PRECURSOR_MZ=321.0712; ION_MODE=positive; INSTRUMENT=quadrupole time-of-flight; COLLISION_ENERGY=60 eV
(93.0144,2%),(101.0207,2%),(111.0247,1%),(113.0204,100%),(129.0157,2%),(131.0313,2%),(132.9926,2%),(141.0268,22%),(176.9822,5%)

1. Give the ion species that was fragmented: [M+H]+
2. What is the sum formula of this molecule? C12H14F2N2O4S
3. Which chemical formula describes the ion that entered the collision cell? C12H15F2N2O4S+
4. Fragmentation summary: 176.9822 C6H3F2O2S+; 113.0204 C6H3F2+
5. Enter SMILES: COC1CC(C(N)=O)N(S(=O)(=O)c2cccc(F)c2F)C1
6. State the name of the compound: (2S,4S)-1-(2,3-difluorobenzenesulfonyl)-4-methoxypyrrolidine-2-carboxamide
